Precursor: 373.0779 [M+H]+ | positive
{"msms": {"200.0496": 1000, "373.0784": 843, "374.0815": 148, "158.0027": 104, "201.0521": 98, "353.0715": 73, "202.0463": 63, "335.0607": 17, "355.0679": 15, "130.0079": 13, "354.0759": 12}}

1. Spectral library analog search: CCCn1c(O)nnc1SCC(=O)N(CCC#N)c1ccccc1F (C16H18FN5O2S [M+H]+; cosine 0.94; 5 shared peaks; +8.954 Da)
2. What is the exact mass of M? 372.0704
3. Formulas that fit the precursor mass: C14H14F2N4O4S (+0.6 ppm), C17H13FN4O3S (+3.7 ppm), C9H18ClF4N4O3P (-9.4 ppm); 164 CHNOPSFCl formulas within 10 ppm
4. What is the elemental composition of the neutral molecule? C14H14F2N4O4S
5. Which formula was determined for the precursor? C14H15F2N4O4S+
6. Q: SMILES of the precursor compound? CCCn1c(O)nnc1SCC(=O)Nc1ccc2c(c1)OC(F)(F)O2
7. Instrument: Bruker timsTOF Pro 2
8. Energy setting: 20 eV
9. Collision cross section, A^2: 187.6
